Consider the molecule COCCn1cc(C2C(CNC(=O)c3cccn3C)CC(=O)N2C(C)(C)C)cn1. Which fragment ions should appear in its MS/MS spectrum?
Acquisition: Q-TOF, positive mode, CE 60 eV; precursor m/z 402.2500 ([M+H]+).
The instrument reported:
mz | I(rel)
108.045 | 1.00
165.103 | 0.61
133.077 | 0.56
145.076 | 0.46
161.072 | 0.35
119.062 | 0.32
177.103 | 0.22
107.062 | 0.20
CCS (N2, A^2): 198.0
